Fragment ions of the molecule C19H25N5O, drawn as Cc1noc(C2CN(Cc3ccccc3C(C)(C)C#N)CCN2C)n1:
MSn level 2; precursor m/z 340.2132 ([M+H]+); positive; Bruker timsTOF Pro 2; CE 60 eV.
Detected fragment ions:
83.061:181[C4H7N2+] 91.055:351[C7H7+] 98.084:999[C5H10N2+] 115.055:269[C9H7+] 116.058:225 131.086:359[C10H11+] 143.073:754[C10H9N+] 158.097:672[C11H12N+]
